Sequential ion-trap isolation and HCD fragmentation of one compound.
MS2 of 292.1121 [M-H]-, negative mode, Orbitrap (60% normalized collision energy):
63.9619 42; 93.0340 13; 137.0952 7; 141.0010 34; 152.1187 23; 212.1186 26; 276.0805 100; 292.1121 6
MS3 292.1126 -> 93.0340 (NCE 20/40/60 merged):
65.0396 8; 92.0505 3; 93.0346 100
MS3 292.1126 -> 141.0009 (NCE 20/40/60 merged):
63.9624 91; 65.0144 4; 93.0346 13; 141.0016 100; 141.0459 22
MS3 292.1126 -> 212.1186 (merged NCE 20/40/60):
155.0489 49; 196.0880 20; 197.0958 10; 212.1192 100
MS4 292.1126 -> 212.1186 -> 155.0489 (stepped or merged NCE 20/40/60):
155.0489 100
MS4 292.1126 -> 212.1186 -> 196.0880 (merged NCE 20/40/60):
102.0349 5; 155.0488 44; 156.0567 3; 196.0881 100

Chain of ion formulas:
C14H18N3O2S- -(C8H13N3)-> C6H5O2S-
FORMULA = C14H19N3O2S
SMILES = Cn1nc(C(C)(C)C)cc1NS(=O)(=O)c1ccccc1
NAME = N-(3-tert-butyl-1-methyl-1H-pyrazol-5-yl)benzenesulfonamide
